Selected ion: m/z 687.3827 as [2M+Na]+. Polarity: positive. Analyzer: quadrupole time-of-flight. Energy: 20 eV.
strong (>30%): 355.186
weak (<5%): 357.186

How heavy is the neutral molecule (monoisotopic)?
332.1961
Best-fit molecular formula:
C16H24N6O2
Q: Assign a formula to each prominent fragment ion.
355.186 C16H24N6NaO2+
